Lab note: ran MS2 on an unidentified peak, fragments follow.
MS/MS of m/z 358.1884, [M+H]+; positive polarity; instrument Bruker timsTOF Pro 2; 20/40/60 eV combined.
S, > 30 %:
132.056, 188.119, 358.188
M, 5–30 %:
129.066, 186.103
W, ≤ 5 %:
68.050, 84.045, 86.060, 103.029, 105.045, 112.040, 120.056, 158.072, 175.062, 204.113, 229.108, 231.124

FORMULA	C18H23N5O3
SMILES	CC(=O)N1CC(O)CC1c1nc(-c2ccnc(N3CCCCC3)c2)no1
